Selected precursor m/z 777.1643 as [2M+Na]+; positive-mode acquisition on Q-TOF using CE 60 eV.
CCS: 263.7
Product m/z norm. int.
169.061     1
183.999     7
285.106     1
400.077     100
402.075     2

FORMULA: C17H19N3O3S2
RDBE: 10
SMILES: COc1ccc2c(c1)C1(CCO2)CC1C(=O)NCc1nnc(SC)s1
